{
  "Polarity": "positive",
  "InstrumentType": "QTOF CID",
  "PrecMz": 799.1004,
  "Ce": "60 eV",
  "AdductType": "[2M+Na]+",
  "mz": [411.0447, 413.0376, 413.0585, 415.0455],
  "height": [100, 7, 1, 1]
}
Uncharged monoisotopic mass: 388.0551
Which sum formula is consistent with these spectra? C18H16N2O4S2
What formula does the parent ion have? C36H32N4NaO8S4+
